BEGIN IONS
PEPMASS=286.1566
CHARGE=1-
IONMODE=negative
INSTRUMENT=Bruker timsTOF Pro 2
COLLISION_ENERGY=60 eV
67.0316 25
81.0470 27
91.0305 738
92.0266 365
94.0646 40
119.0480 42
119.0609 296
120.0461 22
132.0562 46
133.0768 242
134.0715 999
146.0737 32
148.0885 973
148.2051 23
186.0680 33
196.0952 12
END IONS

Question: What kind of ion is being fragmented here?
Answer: [M-H]-
Question: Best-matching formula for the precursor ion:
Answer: C16H20N3O2-
Question: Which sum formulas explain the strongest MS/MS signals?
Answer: 148.0885 C8H10N3-, 134.0715 C7H8N3-, 133.0768 C8H9N2-, 132.0562 C7H6N3-, 119.0609 C7H7N2-, 119.0480 C8H7O-, 92.0266 C4H2N3-, 91.0305 C5H3N2-
Question: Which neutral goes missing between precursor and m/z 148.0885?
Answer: C8H10O2
Question: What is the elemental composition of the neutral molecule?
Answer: C16H21N3O2
Question: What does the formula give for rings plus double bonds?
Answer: 8
Question: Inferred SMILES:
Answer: O=C(O)C1CC2CCC1CN(c1ccnc(C3CC3)n1)C2
